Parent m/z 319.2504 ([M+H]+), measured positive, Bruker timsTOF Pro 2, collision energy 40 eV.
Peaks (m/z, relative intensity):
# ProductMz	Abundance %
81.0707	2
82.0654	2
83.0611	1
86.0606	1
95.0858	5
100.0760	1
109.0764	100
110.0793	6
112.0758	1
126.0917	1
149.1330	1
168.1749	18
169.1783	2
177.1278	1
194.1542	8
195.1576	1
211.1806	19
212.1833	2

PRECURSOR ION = C18H31N4O+
FRAGMENTS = 211.1806 C12H23N2O+; 168.1749 C11H22N+; 109.0764 C6H9N2+
FORMULA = C18H30N4O
RDBE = 6
GROUPS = urea; pyrazole
SMILES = CC(NC(=O)N1CCCC2(CCCCC2)CC1)c1ccn(C)n1
